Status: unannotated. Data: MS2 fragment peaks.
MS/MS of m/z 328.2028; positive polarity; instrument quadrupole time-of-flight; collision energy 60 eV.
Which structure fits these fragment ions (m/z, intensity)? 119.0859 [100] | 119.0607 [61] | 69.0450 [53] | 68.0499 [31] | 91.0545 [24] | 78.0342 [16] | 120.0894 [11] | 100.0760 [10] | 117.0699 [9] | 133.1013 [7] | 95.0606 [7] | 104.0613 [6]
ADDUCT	[M+H]+
PRECURSOR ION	C19H26N3O2+
FRAGMENTS	119.0859 C9H11+; 119.0607 C7H7N2+; 117.0699 C9H9+; 100.0760 C5H10NO+; 91.0545 C7H7+; 78.0342 C5H4N+; 69.0450 C3H5N2+; 68.0499 C4H6N+
FORMULA	C19H25N3O2
GROUPS	amide; methoxy; benzene ring; pyrrolidine; imidazole
SMILES	COC1CC(c2ncc[nH]2)N(C(=O)CCc2ccc(C)cc2C)C1
